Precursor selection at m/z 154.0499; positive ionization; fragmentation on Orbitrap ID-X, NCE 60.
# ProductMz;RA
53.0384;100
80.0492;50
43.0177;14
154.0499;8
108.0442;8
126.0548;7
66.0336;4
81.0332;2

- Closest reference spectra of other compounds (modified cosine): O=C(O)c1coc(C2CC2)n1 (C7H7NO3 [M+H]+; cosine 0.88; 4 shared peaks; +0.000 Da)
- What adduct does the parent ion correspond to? [M+H]+
- Possible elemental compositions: C7H7NO3 (+0.2 ppm), C5H9F2NS (+1.6 ppm)
- Anyone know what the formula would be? C7H7NO3
- Peak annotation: 126.0548 C6H8NO2+, 108.0442 C6H6NO+, 80.0492 C5H6N+
- Substructure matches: carboxylic acid; pyridine
- Name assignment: 2-Hydroxy-6-methylnicotinic acid
- Best-matching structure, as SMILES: Cc1ccc(C(=O)O)c(=O)[nH]1
